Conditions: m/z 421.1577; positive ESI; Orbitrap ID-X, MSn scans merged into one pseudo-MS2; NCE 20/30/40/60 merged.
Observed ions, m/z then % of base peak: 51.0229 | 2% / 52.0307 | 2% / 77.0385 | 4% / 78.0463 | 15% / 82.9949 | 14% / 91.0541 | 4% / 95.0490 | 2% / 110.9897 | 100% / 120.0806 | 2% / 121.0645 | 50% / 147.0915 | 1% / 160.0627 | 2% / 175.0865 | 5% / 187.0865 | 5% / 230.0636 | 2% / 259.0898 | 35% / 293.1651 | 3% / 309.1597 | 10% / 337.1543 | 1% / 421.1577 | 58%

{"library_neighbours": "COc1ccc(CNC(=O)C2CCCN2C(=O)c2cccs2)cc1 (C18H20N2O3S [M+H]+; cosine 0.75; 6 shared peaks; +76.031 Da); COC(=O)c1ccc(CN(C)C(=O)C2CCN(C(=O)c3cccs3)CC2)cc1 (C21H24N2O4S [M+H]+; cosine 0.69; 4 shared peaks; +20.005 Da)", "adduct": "[M+H]+", "neutral_mass": "420.1508", "candidate_formulas": "C16H28N4O5S2 (+0.7 ppm), C24H24N2O3S (-0.8 ppm), C14H20ClF3N10 (-2.1 ppm), C18H26ClF5O3 (+3.2 ppm); 93 CHNOPSFCl formulas within 5 ppm", "formula": "C24H24N2O3S", "fragments": "259.0898 C14H15N2OS+, 121.0645 C8H9O+, 110.9897 C5H3OS+, 82.9949 C4H3S+, 78.0463 C6H6+", "smiles": "COc1ccc(CCC(=O)Nc2ccc3c(c2)CN(C(=O)c2cccs2)CC3)cc1"}
